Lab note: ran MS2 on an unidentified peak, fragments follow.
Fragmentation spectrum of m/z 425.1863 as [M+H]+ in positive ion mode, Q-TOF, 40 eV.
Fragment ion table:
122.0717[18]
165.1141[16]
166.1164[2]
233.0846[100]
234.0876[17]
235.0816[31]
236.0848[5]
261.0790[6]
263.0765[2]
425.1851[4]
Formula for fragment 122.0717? C6H8N3+. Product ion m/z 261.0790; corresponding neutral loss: C8H12N4. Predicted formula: C22H25ClN6O. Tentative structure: Cc1ccc(-n2nc(C)c(CC(=O)N3CCN(c4ncccn4)CC3)c2C)cc1Cl.
